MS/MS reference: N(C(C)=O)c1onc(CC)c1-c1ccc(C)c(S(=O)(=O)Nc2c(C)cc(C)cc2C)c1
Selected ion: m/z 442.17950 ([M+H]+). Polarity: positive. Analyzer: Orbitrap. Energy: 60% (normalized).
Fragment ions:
mass:91.05373 | y:0.038 | id:C7H7+
mass:119.07262 | y:0.036 | id:C8H9N+
mass:120.08034 | y:0.318 | id:C8H10N+
mass:134.09595 | y:0.756 | id:C9H12N+
mass:135.10378 | y:1.000 | id:C9H13N+
mass:144.08034 | y:0.053
mass:156.08032 | y:0.106
mass:157.08804 | y:0.093 | id:C11H11N+
mass:158.09595 | y:0.051 | id:C11H12N+
mass:185.08322 | y:0.082
mass:186.09119 | y:0.045 | id:C12H12NO+
mass:201.11438 | y:0.058
